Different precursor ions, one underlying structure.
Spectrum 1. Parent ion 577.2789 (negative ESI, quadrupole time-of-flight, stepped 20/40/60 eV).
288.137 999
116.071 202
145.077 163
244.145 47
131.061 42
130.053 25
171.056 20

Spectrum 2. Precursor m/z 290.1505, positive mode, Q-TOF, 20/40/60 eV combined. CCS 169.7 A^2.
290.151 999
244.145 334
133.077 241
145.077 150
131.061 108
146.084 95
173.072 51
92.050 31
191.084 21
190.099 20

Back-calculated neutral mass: 289.1431 from 577.2789 as [2M-H]-; 289.1432 from 290.1505 as [M+H]+.
formula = C15H19N3O3
fragments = from the [2M-H]- precursor, 288.137 C15H18N3O3-; 244.145 C14H18N3O-; 145.077 C9H9N2-; 131.061 C8H7N2-; 116.071 C5H10NO2-
smiles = Cc1nc2ccccc2n1CC(=O)NC(C(=O)O)C(C)C
